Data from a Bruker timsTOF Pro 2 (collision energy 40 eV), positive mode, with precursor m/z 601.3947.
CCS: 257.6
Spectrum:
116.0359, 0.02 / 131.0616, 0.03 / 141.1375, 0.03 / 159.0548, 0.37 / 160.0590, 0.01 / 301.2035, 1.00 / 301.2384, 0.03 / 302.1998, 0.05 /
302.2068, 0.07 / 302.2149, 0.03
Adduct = [2M+H]+
Precursor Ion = C34H49N8O2+
Fragments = 159.0548 C9H7N2O+
Formula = C17H24N4O
Rdbe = 8
Groups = amide; tertiary amine; benzene ring; piperazine; imidazole
Name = 5-[4-(butan-2-yl)piperazine-1-carbonyl]-1-methyl-1H-1,3-benzodiazole
Smiles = CCC(C)N1CCN(C(=O)c2ccc3c(c2)ncn3C)CC1
